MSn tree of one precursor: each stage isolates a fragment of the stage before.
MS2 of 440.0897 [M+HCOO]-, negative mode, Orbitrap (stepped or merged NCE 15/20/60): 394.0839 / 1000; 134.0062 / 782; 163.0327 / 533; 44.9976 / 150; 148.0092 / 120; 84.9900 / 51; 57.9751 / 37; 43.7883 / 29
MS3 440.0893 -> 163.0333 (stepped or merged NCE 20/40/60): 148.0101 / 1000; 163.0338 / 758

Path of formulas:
C19H17F3N3O4S- -(C11H10F3NO4)-> C8H7N2S-
formula: C18H16F3N3O2S
smiles: c1cc(CNC(=O)CN(C)c2nc3ccccc3s2)ccc1OC(F)(F)F
